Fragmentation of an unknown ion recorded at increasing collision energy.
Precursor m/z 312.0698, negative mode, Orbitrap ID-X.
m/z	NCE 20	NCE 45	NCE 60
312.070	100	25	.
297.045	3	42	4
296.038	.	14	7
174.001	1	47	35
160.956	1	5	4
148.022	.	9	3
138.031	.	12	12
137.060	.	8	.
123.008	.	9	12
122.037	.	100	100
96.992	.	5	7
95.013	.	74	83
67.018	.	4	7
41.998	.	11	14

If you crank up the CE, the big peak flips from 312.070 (C17H14NO3S-) to 122.037 (C7H6O2-).
In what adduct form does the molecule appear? [M-H]-
What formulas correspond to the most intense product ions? 297.045 C16H11NO3S-, 296.038 C16H10NO3S-, 174.001 C9H4NOS-, 122.037 C7H6O2-, 41.998 CNO-
Neutral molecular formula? C17H15NO3S
Output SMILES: COc1cc(OC)cc(C(=O)Nc2ccc3sccc3c2)c1
